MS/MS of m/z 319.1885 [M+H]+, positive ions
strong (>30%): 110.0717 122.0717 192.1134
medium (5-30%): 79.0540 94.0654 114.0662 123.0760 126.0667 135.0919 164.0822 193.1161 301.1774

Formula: C15H22N6O2
Precursor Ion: C15H23N6O2+
Smiles: Cc1cc(NCC2CC(c3nn(C)c(=O)n3C)CC2O)ncn1
Instrument: Bruker timsTOF Pro 2
Collision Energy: 40 eV
Ccs: 187.1
